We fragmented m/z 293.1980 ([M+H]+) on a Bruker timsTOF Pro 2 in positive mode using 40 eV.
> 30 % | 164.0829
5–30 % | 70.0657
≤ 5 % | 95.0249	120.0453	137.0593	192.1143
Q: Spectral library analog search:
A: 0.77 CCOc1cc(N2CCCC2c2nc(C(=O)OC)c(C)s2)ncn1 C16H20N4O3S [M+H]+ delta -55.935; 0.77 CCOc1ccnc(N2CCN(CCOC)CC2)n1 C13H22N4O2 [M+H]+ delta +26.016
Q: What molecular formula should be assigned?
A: C15H24N4O2
Q: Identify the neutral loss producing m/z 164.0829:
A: C7H15NO
Q: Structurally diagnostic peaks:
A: 70.0657 = pyrrolinium (proline/pyrrolidine immonium)
Q: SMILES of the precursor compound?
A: CCOc1cc(N2CCCC2C(=O)N(CC)CC)ncn1
